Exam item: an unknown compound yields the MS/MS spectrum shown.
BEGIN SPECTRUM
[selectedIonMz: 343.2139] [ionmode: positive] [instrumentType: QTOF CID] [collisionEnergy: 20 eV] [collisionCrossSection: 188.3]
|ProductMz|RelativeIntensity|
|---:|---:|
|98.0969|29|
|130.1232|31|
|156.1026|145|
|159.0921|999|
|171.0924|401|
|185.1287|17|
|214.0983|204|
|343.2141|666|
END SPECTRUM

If [M+H]+ is correct, the neutral compound is 343.2139 - 1.0073 = 342.2066 Da.
The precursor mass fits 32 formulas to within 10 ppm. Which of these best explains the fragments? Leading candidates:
C12H26N10S +1.1 ppm, 67%
C19H26N4O2 +3.1 ppm, 100%
C9H24F2N10O2 +4.2 ppm, 100%
C24H26N2 -8.7 ppm, 78%
Tied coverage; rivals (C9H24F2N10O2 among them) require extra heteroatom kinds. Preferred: C19H26N4O2, +3.1 ppm, RDBE 9.
Fragment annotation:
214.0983 C12H12N3O+, loss of C7H15NO
171.0924 C11H11N2+, loss of C8H16N2O2
159.0921 C10H11N2+, loss of C9H16N2O2
156.1026 C8H14NO2+, loss of C11H13N3
130.1232 C7H16NO+, loss of C12H11N3O
Fragment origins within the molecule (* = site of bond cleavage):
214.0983 *C(=O)NCc1cn(-c2ccccc2)nc1C
171.0924 *Cc1cn(-c2ccccc2)nc1C
159.0921 *c1cn(-c2ccccc2)nc1C
156.1026 *C(=O)N1CCC(C)C(OC)C1
Taken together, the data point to O(C)C1CN(C(=O)NCc2cn(-c3ccccc3)nc2C)CCC1C (C19H26N4O2).
Closely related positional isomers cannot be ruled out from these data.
